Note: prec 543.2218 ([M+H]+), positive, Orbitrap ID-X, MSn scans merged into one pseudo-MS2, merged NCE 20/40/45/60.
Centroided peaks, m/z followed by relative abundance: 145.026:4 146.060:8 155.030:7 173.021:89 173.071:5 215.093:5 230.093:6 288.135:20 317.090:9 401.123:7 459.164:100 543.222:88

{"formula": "C28H29F3N4O4", "fragments": "459.164 C23H22F3N4O3+; 401.123 C20H16F3N4O2+; 173.071 C10H9N2O+; 173.021 C8H4F3O+; 155.030 C8H5F2O+; 146.060 C9H8NO+; 145.026 C7H4F3+", "smiles": "Cc1ncc(NC(=O)c2cccc(C(F)(F)F)c2)cc1-c1cnc(OC2CCOCC2)c(N2CCOCC2)c1"}
